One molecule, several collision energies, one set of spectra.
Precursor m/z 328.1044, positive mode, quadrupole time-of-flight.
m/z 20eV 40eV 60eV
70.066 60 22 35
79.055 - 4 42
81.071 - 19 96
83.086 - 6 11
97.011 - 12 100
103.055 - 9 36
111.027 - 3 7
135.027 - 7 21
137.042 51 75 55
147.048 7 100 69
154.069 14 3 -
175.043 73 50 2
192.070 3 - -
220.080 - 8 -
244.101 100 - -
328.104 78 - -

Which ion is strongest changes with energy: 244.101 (C11H18NO3S+) at the low end, 97.011 (C5H5S+) at the high end.
Adduct	[M+H]+
Fragments	244.101 C11H18NO3S+, 175.043 C7H11O3S+, 154.069 C8H12NS+, 147.048 C6H11O2S+, 137.042 C8H9S+, 135.027 C8H7S+, 97.011 C5H5S+, 83.086 C6H11+
Formula	C15H21NO3S2
Name	3-{2-oxo-2-[2-(thiophen-2-yl)pyrrolidin-1-yl]ethyl}-1lambda6-thiane-1,1-dione
Smiles	O=C(CC1CCCS(=O)(=O)C1)N1CCCC1c1cccs1
